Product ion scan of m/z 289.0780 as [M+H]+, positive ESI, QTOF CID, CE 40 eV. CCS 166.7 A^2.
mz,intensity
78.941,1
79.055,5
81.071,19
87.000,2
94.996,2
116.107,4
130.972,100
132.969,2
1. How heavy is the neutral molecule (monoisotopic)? 288.0699
2. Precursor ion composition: C12H18ClN2O2S+
3. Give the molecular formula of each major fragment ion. 130.972 C5H4ClS+, 116.107 C6H14NO+, 81.071 C6H9+, 79.055 C6H7+
4. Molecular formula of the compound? C12H17ClN2O2S
5. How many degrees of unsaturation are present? 5
6. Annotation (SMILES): O=C(NCc1ccc(Cl)s1)NC1CCC(CO)C1
